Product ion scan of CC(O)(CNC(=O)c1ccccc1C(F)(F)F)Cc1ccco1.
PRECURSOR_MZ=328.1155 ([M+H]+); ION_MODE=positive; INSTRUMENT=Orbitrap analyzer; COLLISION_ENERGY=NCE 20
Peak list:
+++ (>30%): 121.0647
++ (5-30%): 310.1050,173.0210,81.0334
+ (<5%): 242.0789,93.0698
